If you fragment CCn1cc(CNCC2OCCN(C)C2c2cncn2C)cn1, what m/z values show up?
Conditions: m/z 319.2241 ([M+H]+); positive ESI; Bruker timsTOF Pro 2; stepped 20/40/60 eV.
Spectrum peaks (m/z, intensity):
# Product m/z,int,label
81.045,30,C4H5N2+
83.061,28,C4H7N2+
84.081,5,C5H10N+
100.076,17,C5H10NO+
109.077,100,C6H9N2+
112.076,26,C6H10NO+
125.072,9,C6H9N2O+
138.103,39,C7H12N3+
182.129,24,C9H16N3O+
319.224,86,C16H27N6O+
Collision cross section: 169.8
